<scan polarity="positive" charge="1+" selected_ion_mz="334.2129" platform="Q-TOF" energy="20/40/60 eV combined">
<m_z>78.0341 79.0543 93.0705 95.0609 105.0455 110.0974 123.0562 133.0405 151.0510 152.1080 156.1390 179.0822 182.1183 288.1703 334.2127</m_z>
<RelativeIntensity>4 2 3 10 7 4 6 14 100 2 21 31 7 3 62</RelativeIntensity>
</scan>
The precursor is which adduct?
[M+H]+
Which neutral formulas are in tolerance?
C18H27N3O3 (+1.1 ppm), C16H29F2N3S (+1.8 ppm), C16H32NO4P (-3.8 ppm), C11H24FN9O2 (+5.8 ppm), C15H31N3O3S (-9.0 ppm); 17 CHNOPSFCl formulas within 10 ppm
What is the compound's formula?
C18H27N3O3
Major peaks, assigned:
182.1183 C10H16NO2+; 179.0822 C9H11N2O2+; 156.1390 C9H18NO+; 151.0510 C7H7N2O2+; 133.0405 C7H5N2O+; 123.0562 C6H7N2O+; 105.0455 C6H5N2+; 95.0609 C5H7N2+
Which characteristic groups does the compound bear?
urea; pyridine; piperidine
Assigned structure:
CCOc1ncc(C)cc1NC(=O)N1CCCC2(CCOCC2)C1
